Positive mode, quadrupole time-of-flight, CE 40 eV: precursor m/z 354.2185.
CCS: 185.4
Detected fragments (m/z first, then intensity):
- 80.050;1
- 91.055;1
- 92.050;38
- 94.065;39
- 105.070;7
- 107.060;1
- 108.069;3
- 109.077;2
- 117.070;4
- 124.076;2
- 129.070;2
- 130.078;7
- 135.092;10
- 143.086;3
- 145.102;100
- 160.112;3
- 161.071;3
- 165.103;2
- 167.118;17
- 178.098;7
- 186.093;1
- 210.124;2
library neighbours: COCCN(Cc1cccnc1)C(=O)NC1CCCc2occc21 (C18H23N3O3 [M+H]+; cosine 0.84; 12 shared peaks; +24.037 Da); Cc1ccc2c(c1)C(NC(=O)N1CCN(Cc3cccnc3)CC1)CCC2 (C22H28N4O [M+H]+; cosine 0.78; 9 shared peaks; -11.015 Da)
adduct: [M+H]+
formula: C21H27N3O2
fragments: 178.098 C9H12N3O+, 167.118 C9H15N2O+, 145.102 C11H13+, 135.092 C8H11N2+, 130.078 C10H10+, 105.070 C8H9+, 94.065 C6H8N+, 92.050 C6H6N+
smiles: c1ccncc1CN(CCOC)C(=O)NC1CCCc2ccc(C)cc21
